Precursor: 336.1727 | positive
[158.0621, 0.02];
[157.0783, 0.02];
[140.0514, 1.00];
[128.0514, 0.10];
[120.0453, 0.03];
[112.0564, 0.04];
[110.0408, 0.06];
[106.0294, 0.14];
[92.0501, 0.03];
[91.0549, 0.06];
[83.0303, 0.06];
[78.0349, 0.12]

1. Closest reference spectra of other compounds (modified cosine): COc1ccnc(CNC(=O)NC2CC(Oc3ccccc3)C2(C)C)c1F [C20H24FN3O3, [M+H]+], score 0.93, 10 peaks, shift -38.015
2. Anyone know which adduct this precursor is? [M+H]+
3. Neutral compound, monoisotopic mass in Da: 335.1645
4. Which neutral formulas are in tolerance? C17H22FN3O3 (+2.7 ppm), C10H25N9S2 (-6.0 ppm), C20H21N3O2 (+6.1 ppm); 37 CHNOPSFCl formulas within 10 ppm
5. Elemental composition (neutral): C17H22FN3O3
6. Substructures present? methoxy; urea; pyridine; aryl fluoride
7. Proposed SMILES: COc1ccnc(CNC(=O)NCC23CC2COC32CCC2)c1F
8. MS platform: Bruker timsTOF Pro 2
9. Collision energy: 60 eV
10. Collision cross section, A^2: 182.0
